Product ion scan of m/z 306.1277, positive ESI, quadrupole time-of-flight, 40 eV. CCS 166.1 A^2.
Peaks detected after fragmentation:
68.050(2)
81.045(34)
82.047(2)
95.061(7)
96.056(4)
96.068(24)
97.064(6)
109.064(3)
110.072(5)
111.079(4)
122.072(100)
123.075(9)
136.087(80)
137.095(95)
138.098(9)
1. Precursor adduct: [M+H]+
2. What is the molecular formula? C15H19N3O2S
3. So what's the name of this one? 3-cyclopropyl-5-{[4-(methoxymethyl)benzenesulfinyl]methyl}-4-methyl-4H-1,2,4-triazole
4. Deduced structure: COCc1ccc(S(=O)Cc2nnc(C3CC3)n2C)cc1
